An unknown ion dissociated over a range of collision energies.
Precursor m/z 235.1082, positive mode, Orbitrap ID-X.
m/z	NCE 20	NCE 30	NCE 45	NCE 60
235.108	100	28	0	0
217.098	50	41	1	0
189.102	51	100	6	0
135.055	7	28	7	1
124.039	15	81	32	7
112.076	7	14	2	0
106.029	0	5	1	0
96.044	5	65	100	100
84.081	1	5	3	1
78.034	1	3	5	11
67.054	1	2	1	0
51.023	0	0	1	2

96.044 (C5H6NO+) becomes the base peak at high energy, while 235.108 (C12H15N2O3+) holds that role at low energy.
1. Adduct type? [M+H]+
2. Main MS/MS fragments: 217.098 C12H13N2O2+; 189.102 C11H13N2O+; 135.055 C7H7N2O+; 124.039 C6H6NO2+; 112.076 C6H10NO+; 96.044 C5H6NO+; 78.034 C5H4N+
3. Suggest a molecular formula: C12H14N2O3
4. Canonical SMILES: O=C(O)C1CCN(C(=O)c2ccccn2)CC1
